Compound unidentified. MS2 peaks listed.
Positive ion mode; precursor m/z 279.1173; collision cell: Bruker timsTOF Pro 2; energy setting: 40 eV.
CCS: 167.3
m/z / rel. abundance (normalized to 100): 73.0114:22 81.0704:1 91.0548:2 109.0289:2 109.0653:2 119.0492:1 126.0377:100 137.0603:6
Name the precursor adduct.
[M+H]+
Anyone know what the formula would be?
C14H18N2O2S
Assigned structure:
Cc1cnc(C(C)NC(=O)c2occc2C(C)C)s1
